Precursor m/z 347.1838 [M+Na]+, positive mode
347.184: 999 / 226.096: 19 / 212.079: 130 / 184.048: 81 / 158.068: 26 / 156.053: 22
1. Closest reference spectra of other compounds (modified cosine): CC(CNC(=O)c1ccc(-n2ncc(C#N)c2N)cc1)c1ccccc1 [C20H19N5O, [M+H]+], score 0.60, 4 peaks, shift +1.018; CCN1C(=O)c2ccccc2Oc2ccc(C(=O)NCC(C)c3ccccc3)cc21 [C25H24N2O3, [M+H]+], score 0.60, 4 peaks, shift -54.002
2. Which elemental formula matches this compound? C19H24N4O
3. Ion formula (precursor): C19H24N4NaO+
4. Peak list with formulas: 212.079 C10H11N3NaO+, 184.048 C8H7N3NaO+
5. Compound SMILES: CCC(Nc1ccc(C)cc1C)C(=O)NN=Cc1cccc(C)n1
6. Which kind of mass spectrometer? Orbitrap ID-X, MSn scans merged into one pseudo-MS2
7. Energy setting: merged NCE 20/40/45/60
